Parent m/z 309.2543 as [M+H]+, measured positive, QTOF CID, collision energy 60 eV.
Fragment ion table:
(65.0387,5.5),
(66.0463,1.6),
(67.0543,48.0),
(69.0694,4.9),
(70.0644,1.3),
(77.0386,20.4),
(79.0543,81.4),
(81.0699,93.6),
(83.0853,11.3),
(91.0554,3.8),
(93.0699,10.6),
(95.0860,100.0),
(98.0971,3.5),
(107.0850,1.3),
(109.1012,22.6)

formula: C18H32N2O2
smiles: O=C(NCCC1CC(O)C1)NC1CCC2(CCCCC2)CC1
